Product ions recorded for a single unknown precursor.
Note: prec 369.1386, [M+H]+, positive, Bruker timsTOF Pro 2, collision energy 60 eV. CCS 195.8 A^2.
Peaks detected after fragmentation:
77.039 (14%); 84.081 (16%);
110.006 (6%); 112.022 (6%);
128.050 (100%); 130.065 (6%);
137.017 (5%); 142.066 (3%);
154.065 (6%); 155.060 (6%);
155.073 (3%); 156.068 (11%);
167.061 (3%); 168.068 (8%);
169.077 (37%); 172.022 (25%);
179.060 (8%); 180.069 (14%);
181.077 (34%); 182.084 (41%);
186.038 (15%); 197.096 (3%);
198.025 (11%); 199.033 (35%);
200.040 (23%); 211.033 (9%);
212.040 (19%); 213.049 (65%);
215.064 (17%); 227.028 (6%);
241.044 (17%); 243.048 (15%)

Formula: C19H20N4O2S. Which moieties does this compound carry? amide, lactam, benzene ring, thiophene, pyrazole. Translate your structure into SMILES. Cc1nn(-c2ccccc2)c2sc(C(=O)NC3CCCCNC3=O)cc12.
